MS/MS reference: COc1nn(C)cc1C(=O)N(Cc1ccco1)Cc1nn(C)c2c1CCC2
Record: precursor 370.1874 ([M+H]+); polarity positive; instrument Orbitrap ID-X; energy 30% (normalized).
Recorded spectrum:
#ProductMz,Relative,annotation
135.091,1000,C8H11N2+
81.033,408,C5H5O+
215.118,339,C13H15N2O+
139.050,172,C6H7N2O2+
203.118,165,
193.097,118,
178.097,66,C9H12N3O+
247.155,52,
